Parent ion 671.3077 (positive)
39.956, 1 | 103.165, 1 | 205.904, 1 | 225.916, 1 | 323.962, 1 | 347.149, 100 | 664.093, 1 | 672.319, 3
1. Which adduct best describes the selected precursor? [2M+Na]+
2. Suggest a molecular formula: C18H20N4O2
3. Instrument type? Bruker timsTOF Pro 2
4. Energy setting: 20 eV
5. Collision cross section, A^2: 271.4
